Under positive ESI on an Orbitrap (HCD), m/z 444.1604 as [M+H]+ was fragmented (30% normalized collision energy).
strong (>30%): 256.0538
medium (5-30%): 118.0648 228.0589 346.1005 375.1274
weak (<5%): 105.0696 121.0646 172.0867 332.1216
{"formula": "C23H21N7OS", "smiles": "Cc1nn(C)c2nc(-c3cccs3)cc(C(=O)NCc3ccccc3Cn3cncn3)c12"}
